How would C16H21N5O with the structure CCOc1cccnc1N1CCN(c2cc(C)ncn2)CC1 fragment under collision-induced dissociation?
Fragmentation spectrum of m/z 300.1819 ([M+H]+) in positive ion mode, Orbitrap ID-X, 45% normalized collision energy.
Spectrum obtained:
m/e;I;Ion
110.0712;514;C5H8N3+
119.0491;352;
136.0869;999;C7H10N3+
137.0710;474;C7H9N2O+
163.0866;930;C9H11N2O+
165.1023;269;C9H13N2O+
191.1179;556;C11H15N2O+
